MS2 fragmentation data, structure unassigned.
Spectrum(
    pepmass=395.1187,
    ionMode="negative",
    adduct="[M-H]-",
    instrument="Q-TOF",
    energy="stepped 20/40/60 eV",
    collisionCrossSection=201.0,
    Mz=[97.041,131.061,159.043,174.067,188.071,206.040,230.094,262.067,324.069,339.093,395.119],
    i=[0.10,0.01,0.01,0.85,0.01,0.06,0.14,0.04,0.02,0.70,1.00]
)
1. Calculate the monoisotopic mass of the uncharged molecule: 396.1256
2. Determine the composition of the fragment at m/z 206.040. C9H8N3OS-
3. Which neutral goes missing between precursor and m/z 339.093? C3H4O
4. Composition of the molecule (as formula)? C20H20N4O3S
5. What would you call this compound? N-[3-(3-methoxyphenyl)-1,2,4-thiadiazol-5-yl]-2-(N-methylpropanamido)benzamide
6. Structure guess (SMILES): CCC(=O)N(C)c1ccccc1C(=O)Nc1nc(-c2cccc(OC)c2)ns1
